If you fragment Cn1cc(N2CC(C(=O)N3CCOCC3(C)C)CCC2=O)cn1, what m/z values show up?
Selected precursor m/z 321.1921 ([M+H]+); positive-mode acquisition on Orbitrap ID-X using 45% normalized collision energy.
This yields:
110.0710 999, 140.0705 189, 98.0597 83, 178.0977 77, 212.1286 55
44.0493 50, 116.1067 44, 194.1177 37, 321.1933 30, 150.1024 28
72.0441 26, 55.0540 25, 128.1069 24, 164.1183 22, 112.0755 21
